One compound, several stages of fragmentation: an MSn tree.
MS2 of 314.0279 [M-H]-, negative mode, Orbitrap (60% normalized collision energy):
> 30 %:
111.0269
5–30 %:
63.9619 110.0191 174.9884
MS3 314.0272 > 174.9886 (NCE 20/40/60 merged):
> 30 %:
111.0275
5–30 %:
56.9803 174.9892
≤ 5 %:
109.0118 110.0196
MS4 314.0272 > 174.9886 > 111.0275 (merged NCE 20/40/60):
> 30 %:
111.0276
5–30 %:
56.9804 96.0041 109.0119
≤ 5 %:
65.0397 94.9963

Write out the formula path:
C11H12N3O4S2- -(C5H5N3O2)-> C6H7O2S2- -(O2S)-> C6H7S-
Question: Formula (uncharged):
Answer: C11H13N3O4S2
Question: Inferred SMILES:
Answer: Cc1cc(S(=O)(=O)Nc2cnn(CC(=O)O)c2)c(C)s1
